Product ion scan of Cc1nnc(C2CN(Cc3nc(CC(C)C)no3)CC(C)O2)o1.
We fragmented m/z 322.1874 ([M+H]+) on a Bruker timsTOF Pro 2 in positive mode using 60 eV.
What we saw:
82.066 = 3 <C5H8N+>
83.061 = 3 <C4H7N2+>
84.045 = 6 <C4H6NO+>
84.081 = 13 <C5H10N+>
98.060 = 3 <C5H8NO+>
99.056 = 5 <C4H7N2O+>
111.056 = 23 <C5H7N2O+>
112.076 = 100 <C6H10NO+>
140.071 = 3 <C7H10NO2+>
Ion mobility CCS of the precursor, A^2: 172.3
